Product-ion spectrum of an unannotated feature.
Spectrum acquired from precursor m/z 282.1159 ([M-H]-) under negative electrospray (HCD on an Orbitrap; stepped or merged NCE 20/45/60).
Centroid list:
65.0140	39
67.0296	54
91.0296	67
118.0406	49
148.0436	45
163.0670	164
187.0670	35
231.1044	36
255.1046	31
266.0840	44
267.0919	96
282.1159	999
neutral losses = CH3 (a methyl radical) to 267.0919
formula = C15H14FN5
rdbe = 11
smiles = CCc1cc(Nc2cc(-n3ccnc3)ncn2)ccc1F
